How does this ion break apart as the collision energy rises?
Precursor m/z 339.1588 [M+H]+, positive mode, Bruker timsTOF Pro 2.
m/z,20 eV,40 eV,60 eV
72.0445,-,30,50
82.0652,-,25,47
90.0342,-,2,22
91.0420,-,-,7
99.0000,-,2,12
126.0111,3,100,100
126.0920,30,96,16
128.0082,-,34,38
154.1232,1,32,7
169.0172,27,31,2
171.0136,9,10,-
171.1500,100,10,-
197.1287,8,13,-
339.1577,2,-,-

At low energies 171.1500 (C9H19N2O+) dominates the spectrum; 126.0111 (C6H5ClN+) does so at high energies.
fragments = 197.1287 C10H17N2O2+, 171.1500 C9H19N2O+, 169.0172 C7H6ClN2O+, 154.1232 C9H16NO+, 126.0920 C7H12NO+, 126.0111 C6H5ClN+, 90.0342 C6H4N+, 82.0652 C5H8N+
formula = C16H23ClN4O2
smiles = C(=O)(CC1CCN(C(=O)NCc2ccc(Cl)cn2)CC1)N(C)C
